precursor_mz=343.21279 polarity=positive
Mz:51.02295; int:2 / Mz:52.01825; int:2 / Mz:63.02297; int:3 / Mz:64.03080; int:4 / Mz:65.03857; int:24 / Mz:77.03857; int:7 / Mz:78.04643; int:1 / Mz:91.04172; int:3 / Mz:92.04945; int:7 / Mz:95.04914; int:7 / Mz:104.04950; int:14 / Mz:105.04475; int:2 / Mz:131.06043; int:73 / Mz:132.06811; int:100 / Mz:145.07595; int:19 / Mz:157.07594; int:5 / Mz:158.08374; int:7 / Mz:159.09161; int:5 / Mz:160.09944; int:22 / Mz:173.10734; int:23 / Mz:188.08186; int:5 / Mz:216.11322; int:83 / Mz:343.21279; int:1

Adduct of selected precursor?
[M+H]+
Top-ranked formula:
C19H26N4O2
MS2 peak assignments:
216.11322 C12H14N3O+; 173.10734 C11H13N2+; 132.06811 C8H8N2+; 131.06043 C8H7N2+; 65.03857 C5H5+
Which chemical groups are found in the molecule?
urea, benzene ring, piperidine, imidazole
Inferred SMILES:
CCn1c(CCNC(=O)N2CCC3(CCO3)CC2)nc2ccccc21
Instrument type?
Orbitrap ID-X, MSn scans merged into one pseudo-MS2
CE:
NCE 15/20/30/40/60 merged
